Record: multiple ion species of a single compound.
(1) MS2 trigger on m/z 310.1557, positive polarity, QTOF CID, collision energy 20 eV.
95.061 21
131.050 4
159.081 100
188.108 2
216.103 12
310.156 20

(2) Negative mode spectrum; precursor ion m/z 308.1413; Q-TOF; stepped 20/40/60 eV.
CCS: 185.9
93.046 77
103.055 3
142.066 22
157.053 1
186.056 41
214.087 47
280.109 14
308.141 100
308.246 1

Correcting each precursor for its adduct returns 309.1484 from 310.1557 as [M+H]+, 309.1486 from 308.1413 as [M-H]-.
1. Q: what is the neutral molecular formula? C18H19N3O2
2. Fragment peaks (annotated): from the [M+H]+ precursor, 216.103 C13H14NO2+, 159.081 C11H11O+, 131.050 C9H7O+, 95.061 C5H7N2+
3. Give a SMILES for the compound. O=C(CNC(=O)c1ccc(C2CCC2)cc1)Nc1cccnc1
